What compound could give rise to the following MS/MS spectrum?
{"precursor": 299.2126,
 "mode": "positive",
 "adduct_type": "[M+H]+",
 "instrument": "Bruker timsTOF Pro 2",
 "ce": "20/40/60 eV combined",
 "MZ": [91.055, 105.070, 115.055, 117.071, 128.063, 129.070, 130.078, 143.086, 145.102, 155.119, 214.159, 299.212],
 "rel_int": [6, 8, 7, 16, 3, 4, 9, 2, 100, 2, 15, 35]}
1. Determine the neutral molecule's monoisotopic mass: 298.2045
2. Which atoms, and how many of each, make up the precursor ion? C19H27N2O+
3. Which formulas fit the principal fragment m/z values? 214.159 C15H20N+, 145.102 C11H13+, 117.071 C9H9+
4. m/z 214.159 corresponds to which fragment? C15H20N+
5. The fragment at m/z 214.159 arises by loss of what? C4H7NO
6. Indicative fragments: 91.055 = benzyl/tropylium
7. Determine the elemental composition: C19H26N2O
8. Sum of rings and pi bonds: 8
9. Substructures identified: amide, tertiary amine, benzene ring, pyrrolidine
10. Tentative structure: O=C(NC1CC1)C1CCCN1Cc1ccc2c(c1)CCCC2
